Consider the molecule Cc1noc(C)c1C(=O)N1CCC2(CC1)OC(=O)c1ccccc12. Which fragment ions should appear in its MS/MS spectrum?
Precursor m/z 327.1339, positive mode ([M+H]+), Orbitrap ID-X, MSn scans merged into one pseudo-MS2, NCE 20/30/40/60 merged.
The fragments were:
Masse 43.018, Int. 0.665 | Masse 82.028, Int. 0.738 | Masse 115.054, Int. 0.932 | Masse 124.039, Int. 1.000 | Masse 141.069, Int. 0.746 | Masse 169.065, Int. 0.799 | Masse 309.123, Int. 0.226 | Masse 327.133, Int. 0.284
